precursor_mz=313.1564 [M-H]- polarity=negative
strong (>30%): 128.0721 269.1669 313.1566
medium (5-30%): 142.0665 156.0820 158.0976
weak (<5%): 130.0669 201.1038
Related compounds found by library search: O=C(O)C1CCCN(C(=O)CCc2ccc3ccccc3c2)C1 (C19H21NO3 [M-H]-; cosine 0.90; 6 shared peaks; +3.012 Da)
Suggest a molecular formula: C18H22N2O3
Peak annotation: 269.1669 C17H21N2O-; 158.0976 C11H12N-; 128.0721 C6H10NO2-
Compound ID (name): 1-[3-(1-methyl-1H-indol-3-yl)propanoyl]piperidine-3-carboxylic acid
Q: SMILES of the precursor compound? Cn1cc(CCC(=O)N2CCCC(C(=O)O)C2)c2ccccc21
Instrument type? Bruker timsTOF Pro 2
CE: stepped 20/40/60 eV
CCS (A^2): 175.8
